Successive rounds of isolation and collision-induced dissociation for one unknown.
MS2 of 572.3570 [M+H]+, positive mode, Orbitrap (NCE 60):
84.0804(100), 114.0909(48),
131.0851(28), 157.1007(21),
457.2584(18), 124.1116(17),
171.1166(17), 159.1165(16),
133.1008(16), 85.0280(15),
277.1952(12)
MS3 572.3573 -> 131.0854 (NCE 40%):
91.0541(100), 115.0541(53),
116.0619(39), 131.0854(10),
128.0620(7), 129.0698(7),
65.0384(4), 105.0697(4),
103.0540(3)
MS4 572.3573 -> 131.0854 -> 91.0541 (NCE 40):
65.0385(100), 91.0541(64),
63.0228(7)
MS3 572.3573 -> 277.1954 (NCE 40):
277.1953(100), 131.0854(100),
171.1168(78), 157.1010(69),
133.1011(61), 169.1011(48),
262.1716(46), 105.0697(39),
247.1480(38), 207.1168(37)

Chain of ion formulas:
C33H50NO7+ -(C23H39NO7)-> C10H11+ -(C3H4)-> C7H7+
C33H50NO7+ -(C12H25NO7)-> C21H25+
formula	C33H49NO7
smiles	Cc1c(C(C)C2NCC(C)CC2O)ccc2c1CC1C2CC=C2CC(OC3OC(CO)C(O)C(O)C3O)CCC21C
name	Veratrosine
reported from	Veratrum dahuricum, Veratrum viride, Veratrum nigrum
